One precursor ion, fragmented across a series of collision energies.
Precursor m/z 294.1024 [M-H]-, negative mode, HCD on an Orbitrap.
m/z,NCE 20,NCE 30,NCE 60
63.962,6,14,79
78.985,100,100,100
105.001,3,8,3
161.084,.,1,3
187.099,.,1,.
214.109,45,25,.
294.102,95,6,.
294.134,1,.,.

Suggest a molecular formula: C12H17N5O2S
Which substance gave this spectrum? 3-methanesulfonyl-1-{5-propyl-[1,2,4]triazolo[1,5-a]pyrimidin-7-yl}azetidine
Structure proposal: C1C(S(C)(=O)=O)CN1c1cc(CCC)nc2ncnn12
